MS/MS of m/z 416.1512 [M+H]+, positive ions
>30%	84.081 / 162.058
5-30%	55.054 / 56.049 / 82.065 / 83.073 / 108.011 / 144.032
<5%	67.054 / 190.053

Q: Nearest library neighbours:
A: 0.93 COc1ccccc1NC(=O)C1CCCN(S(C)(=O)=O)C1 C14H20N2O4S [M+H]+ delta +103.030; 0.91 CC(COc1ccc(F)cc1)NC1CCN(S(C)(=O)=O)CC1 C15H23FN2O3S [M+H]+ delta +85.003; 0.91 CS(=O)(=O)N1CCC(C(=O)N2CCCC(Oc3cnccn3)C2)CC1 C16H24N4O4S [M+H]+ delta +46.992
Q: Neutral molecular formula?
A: C17H26ClN5O3S
Q: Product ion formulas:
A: 162.058 C6H12NO2S+; 108.011 C2H6NO2S+; 84.081 C5H10N+; 56.049 C3H6N+; 55.054 C4H7+
Q: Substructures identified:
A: amide; sulfonamide; piperidine; pyrimidine; aryl chloride
Q: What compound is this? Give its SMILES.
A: CN(c1ncc(Cl)cn1)C1CCN(C(=O)C2CCN(S(C)(=O)=O)CC2)CC1
Q: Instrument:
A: Orbitrap ID-X
Q: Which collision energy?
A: 60% (normalized)
